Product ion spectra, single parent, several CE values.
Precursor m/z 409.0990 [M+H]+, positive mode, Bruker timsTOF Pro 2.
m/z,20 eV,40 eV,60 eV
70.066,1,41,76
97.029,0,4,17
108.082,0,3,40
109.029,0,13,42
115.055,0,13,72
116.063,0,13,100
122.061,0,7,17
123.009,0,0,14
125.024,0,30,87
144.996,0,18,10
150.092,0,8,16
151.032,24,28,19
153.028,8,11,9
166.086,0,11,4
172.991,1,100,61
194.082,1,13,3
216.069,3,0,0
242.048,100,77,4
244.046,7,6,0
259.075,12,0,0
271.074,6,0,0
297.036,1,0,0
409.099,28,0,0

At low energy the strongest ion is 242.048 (C10H12NO4S+), but at high energy 116.063 (C9H8+) outgrows it.
- MS2 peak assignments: 259.075 C10H15N2O4S+; 242.048 C10H12NO4S+; 172.991 C6H5O4S+; 166.086 C9H12NO2+; 151.032 C9H8Cl+; 144.996 C5H5O3S+; 122.061 C7H8NO+; 116.063 C9H8+
- Proposed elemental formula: C19H21ClN2O4S
- Which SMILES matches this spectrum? Cc1oc(C(=O)NC2CC2c2cccc(Cl)c2)cc1S(=O)(=O)N1CCCC1
